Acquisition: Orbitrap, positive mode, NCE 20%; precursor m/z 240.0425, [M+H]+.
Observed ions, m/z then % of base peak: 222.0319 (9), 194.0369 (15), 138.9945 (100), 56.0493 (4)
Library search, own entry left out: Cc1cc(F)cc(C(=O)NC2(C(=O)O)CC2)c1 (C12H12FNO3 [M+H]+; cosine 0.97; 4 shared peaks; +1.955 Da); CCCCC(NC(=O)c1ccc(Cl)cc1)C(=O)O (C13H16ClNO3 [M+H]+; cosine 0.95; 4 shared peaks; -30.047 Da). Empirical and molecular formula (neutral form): C11H10ClNO3. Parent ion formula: C11H11ClNO3+. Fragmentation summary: 222.0319 C11H9ClNO2+; 194.0369 C10H9ClNO+; 138.9945 C7H4ClO+; 56.0493 C3H6N+. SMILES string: O=C(NC1(C(=O)O)CC1)c1ccccc1Cl.
